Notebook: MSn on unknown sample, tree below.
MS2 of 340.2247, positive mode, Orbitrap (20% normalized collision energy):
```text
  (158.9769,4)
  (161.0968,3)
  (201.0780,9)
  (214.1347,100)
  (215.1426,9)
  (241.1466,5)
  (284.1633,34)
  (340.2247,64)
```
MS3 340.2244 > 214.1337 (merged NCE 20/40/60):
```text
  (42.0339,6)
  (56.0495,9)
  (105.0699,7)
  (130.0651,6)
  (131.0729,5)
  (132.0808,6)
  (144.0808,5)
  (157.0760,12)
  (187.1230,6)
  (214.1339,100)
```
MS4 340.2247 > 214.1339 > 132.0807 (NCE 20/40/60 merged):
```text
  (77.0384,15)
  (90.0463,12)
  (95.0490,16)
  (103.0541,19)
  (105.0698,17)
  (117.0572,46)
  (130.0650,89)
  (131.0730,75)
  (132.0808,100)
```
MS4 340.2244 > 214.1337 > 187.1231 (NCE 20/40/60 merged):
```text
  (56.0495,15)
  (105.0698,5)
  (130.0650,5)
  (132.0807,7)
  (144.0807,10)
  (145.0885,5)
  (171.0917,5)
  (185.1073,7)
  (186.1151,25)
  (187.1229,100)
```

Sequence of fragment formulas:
C18H26N7+ -(C5H10N4)-> C13H16N3+ -(CHN)-> C12H15N2+
1. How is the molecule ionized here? [M+H]+
2. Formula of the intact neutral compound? C18H25N7
3. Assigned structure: Cc1ccc(C)c(-n2ncc(NCc3nnnn3C(C)(C)C)c2C)c1
